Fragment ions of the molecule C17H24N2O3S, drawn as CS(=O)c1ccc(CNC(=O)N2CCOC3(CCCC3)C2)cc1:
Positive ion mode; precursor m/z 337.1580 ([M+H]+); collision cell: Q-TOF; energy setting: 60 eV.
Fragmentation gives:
productMz = [74.061,77.039,79.055,81.070,82.066,90.046,91.055,96.081,97.089,98.096,106.065,107.050,124.113,132.045,137.042,138.014,139.021,142.123,179.041,181.020]
height = [10,28,63,95,9,8,6,8,14,10,6,100,6,13,9,15,10,24,6,6]
annotation = ["C3H8NO+","C6H5+","C6H7+","C6H9+","C5H8N+","C7H6+","C7H7+","C6H10N+","C6H11N+","C6H12N+","C7H8N+","C7H7O+","C8H14N+","C8H6NO+","C8H9S+","C7H6OS+","C7H7OS+","C8H16NO+","C9H9NOS+","C8H7NO2S+"]
